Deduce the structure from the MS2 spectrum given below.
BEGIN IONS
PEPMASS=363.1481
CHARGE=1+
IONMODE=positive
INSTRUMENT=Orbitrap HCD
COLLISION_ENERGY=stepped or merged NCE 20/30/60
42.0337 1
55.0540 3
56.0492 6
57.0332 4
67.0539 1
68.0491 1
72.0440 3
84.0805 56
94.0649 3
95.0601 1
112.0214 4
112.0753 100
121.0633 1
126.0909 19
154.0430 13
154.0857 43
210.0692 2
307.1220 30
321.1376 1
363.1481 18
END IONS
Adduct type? [M+H]+. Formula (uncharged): C17H22N4O3S. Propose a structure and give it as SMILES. CCc1nnc(-c2cc(NC(=O)C3CCN(C(C)=O)CC3)c(C)s2)o1. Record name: 1-ACETYL-N-[5-(5-ETHYL-1,3,4-OXADIAZOL-2-YL)-2-METHYLTHIOPHEN-3-YL]PIPERIDINE-4-CARBOXAMIDE.
